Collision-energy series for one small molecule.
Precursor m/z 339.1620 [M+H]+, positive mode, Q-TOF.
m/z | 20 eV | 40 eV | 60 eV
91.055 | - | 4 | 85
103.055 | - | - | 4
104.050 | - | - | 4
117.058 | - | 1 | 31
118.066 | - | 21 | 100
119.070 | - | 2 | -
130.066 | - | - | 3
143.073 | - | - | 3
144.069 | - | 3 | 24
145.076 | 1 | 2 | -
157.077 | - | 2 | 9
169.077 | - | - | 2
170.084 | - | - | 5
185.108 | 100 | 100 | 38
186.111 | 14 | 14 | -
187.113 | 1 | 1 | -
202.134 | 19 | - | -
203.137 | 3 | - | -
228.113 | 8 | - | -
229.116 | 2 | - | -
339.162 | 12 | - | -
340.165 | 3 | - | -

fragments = 202.134 C12H16N3+
formula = C19H19FN4O
smiles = CCC(NC(=O)Nc1ccc(F)cc1)c1nc(-c2ccccc2)c[nH]1
